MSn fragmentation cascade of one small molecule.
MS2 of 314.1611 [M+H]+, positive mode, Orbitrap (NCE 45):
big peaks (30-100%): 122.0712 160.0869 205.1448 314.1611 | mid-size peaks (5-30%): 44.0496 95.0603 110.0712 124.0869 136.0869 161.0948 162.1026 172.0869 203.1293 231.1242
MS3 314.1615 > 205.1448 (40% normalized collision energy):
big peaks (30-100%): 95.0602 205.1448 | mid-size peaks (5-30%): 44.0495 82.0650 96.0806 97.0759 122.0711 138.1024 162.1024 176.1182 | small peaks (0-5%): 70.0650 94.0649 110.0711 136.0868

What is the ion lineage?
C16H20N5O2+ -(C5H3NO2)-> C11H17N4+
Question: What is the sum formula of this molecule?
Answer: C16H19N5O2
Question: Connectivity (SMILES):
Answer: Cc1ccc(N2CC3CN(C(=O)c4cc(C)on4)CC3C2)nn1
